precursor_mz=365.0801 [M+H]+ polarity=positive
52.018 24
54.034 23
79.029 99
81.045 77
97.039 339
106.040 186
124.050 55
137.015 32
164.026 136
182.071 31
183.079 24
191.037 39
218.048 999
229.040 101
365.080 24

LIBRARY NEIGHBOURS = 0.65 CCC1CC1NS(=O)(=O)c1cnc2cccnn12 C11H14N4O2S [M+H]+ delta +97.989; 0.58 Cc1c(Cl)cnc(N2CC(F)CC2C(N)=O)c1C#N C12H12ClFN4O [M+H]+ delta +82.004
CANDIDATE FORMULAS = C19H13ClN4O2 (+0.3 ppm), C10H14F5N4O3P (+1.3 ppm), C22H14F2OS (-1.4 ppm), C9H10F6N6O3 (+2.7 ppm), C11H19F3N2O4S2 (-2.8 ppm); 75 CHNOPSFCl formulas within 5 ppm
FORMULA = C19H13ClN4O2
PRECURSOR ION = C19H14ClN4O2+
RDBE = 15
SMILES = c1cncc2nc(-c3cccc(Cl)c3)c(Nc3cccc(C(=O)O)c3)n12
INSTRUMENT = Orbitrap ID-X
COLLISION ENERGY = NCE 60
